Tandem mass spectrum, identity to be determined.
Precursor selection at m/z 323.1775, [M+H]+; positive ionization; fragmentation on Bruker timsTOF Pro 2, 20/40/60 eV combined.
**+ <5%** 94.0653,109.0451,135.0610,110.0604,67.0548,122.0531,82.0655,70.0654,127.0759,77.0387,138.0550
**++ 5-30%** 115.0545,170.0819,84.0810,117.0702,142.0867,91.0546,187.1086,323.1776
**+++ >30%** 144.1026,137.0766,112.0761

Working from [M+H]+: M = 323.1775 - 1.0073 = 322.1702 Da.
How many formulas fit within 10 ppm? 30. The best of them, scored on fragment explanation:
C17H23FN2O3 +3.0 ppm, 100%
C11H24FN6O2P +6.2 ppm, 76%
C10H20F2N8O2 +7.7 ppm, 76%
The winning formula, C17H23FN2O3, shows a +3.0 ppm deviation and RDBE 7.
Fragment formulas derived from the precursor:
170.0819 C8H12NO3+, loss of C9H12FN
144.1026 C7H14NO2+, loss of C10H10FNO
142.0867 C7H12NO2+, loss of C10H12FNO
137.0766 C9H10F+, loss of C8H14N2O3
117.0702 C9H9+, loss of C8H15FN2O3
115.0545 C9H7+, loss of C8H17FN2O3
112.0761 C6H10NO+, loss of C11H14FNO2
91.0546 C7H7+, loss of C10H17FN2O3; benzyl/tropylium
84.0810 C5H10N+, loss of C12H14FNO3; tetrahydropyridinium (piperidine type)
Q: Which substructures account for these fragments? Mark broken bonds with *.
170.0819 *C(=O)N1CCC(C(=O)OC)CC1
144.1026 *N1CCC(C(=O)OC)CC1
142.0867 *N1CCC(C(=O)OC)CC1
137.0766 *C(C)c1ccc(C)c(F)c1
We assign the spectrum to methyl 1-{[1-(3-fluoro-4-methylphenyl)ethyl]carbamoyl}piperidine-4-carboxylate, formula C17H23FN2O3, SMILES COC(=O)C1CCN(C(=O)NC(C)c2ccc(C)c(F)c2)CC1.
